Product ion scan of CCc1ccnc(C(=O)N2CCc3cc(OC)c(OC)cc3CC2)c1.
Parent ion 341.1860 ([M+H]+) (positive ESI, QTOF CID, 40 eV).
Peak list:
HIGH: 106.0656 | MID: 79.0551, 134.0608, 160.0886, 176.0840, 191.1078, 341.1870 | LOW: 77.0392, 124.0762, 175.0999, 179.1072, 206.1182
